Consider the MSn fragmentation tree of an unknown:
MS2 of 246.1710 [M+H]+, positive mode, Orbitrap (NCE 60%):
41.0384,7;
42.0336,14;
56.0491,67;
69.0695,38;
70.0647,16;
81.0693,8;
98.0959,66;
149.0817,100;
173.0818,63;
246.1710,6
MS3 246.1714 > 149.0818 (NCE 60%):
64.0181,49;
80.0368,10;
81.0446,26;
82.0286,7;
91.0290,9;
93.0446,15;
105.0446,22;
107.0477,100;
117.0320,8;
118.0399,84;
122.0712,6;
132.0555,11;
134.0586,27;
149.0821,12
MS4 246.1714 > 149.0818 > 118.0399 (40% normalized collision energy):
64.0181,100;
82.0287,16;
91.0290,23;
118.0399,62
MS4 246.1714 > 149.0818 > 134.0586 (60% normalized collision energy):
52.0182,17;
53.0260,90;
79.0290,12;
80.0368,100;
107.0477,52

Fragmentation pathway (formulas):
C13H20N5+ -(C6H11N)-> C7H9N4+ -(CH5N)-> C6H4N3+
C13H20N5+ -(C6H11N)-> C7H9N4+ -(CH3)-> C6H6N4+
Molecular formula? C13H19N5. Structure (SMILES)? C1CC(C)C(N(C)c2ncnc3[nH]ccc23)CN1.
